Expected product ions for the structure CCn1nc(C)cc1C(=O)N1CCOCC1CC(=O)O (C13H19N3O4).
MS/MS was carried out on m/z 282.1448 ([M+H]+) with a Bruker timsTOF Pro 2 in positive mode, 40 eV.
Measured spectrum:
Intense (>30%)	109.0404 [C5H5N2O+]
Moderate (5-30%)	194.0925 [C9H12N3O2+]; 137.0718 [C7H9N2O+]; 86.0605 [C4H8NO+]
Faint (<5%)	146.0812 [C6H12NO3+]; 130.0505 [C5H8NO3+]
Ion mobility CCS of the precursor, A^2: 162.5
